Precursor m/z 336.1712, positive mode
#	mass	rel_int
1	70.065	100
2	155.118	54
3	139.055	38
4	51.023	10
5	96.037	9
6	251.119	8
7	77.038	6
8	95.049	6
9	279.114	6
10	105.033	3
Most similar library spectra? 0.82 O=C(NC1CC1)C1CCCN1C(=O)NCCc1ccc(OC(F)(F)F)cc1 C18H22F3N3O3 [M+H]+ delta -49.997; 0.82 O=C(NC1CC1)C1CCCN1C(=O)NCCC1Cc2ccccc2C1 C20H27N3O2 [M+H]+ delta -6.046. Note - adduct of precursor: [M+H]+. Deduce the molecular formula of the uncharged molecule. C17H22FN3O3. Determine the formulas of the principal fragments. 155.118 C8H15N2O+; 139.055 C8H8FO+; 70.065 C4H8N+. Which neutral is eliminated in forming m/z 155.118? C9H8FNO2. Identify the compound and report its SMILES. COc1ccc(CNC(=O)N2CCCC2C(=O)NC2CC2)cc1F. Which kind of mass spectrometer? Orbitrap ID-X, MSn scans merged into one pseudo-MS2. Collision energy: merged NCE 15/20/40/60.
